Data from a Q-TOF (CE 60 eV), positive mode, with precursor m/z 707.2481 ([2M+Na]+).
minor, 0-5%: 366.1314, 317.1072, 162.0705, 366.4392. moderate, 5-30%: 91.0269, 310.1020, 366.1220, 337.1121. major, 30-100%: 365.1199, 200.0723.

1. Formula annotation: C18H16F2N4O
2. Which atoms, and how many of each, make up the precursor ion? C36H32F4N8NaO2+
3. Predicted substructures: amide; benzene ring; aryl fluoride
4. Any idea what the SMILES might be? Cc1ccc(C(=O)Nc2nnn(Cc3ccccc3F)c2C)cc1F
